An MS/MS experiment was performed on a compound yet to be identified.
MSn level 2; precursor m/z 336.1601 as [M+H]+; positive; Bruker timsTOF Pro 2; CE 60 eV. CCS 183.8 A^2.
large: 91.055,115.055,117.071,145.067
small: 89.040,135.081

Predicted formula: C21H21NO3
Connectivity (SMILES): O=C(c1ccc2c(c1)CCC2)N1CCC(C(=O)O)(c2ccccc2)C1
What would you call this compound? 1-(2,3-dihydro-1H-indene-5-carbonyl)-3-phenylpyrrolidine-3-carboxylic acid
